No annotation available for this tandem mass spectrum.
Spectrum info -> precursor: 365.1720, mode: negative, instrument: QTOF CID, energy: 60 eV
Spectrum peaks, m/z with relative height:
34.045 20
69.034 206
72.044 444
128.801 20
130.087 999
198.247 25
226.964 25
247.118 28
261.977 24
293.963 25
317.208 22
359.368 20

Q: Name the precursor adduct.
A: [M+HCOO]-
Q: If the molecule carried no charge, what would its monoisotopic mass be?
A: 320.1736
Q: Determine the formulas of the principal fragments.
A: 130.087 C6H12NO2-, 72.044 C3H6NO-, 69.034 C4H5O-
Q: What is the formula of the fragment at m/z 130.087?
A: C6H12NO2-
Q: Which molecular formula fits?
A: C17H24N2O4
Q: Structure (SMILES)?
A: O=C(NCc1cccc2c1CCOC2)N1CCC(O)C(CO)C1
